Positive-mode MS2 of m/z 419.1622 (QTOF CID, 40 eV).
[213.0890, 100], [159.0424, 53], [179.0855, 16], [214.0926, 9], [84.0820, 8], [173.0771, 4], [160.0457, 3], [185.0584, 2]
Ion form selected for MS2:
[M+H]+
Theoretical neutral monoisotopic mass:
418.1538
Give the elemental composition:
C19H25F3N2O3S
Does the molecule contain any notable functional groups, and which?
amide; sulfonamide; benzene ring; piperidine; trifluoromethyl
Which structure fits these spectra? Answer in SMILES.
CS(=O)(=O)NC1CCCN(C(=O)C2(c3cccc(C(F)(F)F)c3)CCCC2)C1
